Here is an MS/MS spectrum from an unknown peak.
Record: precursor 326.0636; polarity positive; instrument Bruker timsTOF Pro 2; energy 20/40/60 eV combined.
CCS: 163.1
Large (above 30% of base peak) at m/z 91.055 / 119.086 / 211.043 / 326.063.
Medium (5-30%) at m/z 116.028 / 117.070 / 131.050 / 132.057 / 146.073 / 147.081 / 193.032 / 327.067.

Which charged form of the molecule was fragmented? [M+H]+. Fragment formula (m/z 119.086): C9H11+. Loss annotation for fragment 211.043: C3H5N3S. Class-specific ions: 91.055 = benzyl/tropylium. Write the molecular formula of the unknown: C13H15N3O3S2. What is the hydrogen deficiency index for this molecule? 8. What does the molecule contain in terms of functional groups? aniline nitrogen; sulfonamide; benzene ring. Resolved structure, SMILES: CN(c1nncs1)S(=O)(=O)c1cccc2c1OC(C)(C)C2.
